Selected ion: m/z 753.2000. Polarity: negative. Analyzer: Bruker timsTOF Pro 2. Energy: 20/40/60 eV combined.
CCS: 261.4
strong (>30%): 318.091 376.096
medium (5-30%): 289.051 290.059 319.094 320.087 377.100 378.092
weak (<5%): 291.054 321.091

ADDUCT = [2M-H]-
FORMULA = C19H20ClNO5
PRECURSOR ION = C38H39Cl2N2O10-
FRAGMENTS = 376.096 C19H19ClNO5-; 318.091 C17H17ClNO3-; 290.059 C15H13ClNO3-
GROUPS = carboxylic acid, amide, benzene ring, aryl chloride
SMILES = CCOc1cc(C(=O)NC(C)c2cccc(Cl)c2)ccc1OCC(=O)O
